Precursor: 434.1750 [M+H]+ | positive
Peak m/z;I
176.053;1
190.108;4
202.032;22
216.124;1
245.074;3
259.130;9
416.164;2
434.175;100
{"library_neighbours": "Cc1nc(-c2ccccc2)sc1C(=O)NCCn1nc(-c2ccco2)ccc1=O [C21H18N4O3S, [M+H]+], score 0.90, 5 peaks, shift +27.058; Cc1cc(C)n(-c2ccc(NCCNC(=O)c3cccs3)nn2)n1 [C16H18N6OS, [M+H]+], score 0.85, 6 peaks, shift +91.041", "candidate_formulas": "C22H23N7OS (-1.7 ppm), C17H34F2NO3PS2 (-2.0 ppm), C13H31N5O7S2 (+2.8 ppm), C15H28N7O4PS (+3.7 ppm), C14H24FN9O4S (+4.9 ppm); 80 CHNOPSFCl formulas within 5 ppm", "formula": "C22H23N7OS", "precursor_ion": "C22H24N7OS+", "fragments": "259.130 C12H15N6O+; 202.032 C11H8NOS+; 190.108 C9H12N5+", "smiles": "Cc1cc(C)n(-c2cc(NCCNC(=O)c3sc(-c4ccccc4)nc3C)ncn2)n1", "instrument": "Orbitrap ID-X", "collision_energy": "NCE 20%"}
